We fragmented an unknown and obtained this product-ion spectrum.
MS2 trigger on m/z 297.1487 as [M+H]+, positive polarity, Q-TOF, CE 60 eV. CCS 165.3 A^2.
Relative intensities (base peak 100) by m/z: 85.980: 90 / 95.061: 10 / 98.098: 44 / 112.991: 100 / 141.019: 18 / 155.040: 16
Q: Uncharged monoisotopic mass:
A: 296.1404
Q: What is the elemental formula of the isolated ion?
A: C14H22ClN4O+
Q: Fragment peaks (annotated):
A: 112.991 C4H2ClN2+, 98.098 C6H12N+, 95.061 C5H7N2+
Q: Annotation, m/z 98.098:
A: C6H12N+
Q: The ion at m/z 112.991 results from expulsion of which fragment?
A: C10H20N2O
Q: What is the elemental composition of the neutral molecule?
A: C14H21ClN4O
Q: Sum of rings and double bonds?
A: 6
Q: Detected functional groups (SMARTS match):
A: amide, primary amine, piperidine, pyrimidine, aryl chloride
Q: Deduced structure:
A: CC(C)c1ncc(Cl)c(C(=O)N2CCC(CN)CC2)n1
